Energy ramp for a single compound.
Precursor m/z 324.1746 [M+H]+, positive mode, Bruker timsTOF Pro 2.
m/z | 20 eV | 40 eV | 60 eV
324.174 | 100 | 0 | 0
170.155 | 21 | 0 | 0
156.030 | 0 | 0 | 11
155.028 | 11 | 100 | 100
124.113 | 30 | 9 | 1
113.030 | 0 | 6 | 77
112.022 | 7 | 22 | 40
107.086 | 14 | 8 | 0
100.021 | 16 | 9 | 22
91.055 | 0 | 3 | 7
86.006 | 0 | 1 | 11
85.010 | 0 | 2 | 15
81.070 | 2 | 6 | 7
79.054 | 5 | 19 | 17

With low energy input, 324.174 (C16H26N3O2S+) is the prominent product ion; with high energy input, 155.028 (C6H7N2OS+) is.
Which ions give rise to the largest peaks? 170.155 C10H20NO+, 155.028 C6H7N2OS+, 124.113 C8H14N+, 113.030 C5H7NS+, 112.022 C5H6NS+, 107.086 C8H11+, 100.021 C4H6NS+, 86.006 C3H4NS+
Give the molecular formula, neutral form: C16H25N3O2S
Structure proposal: CCOC1CC(NC(=O)NCc2scnc2C)C12CCCC2
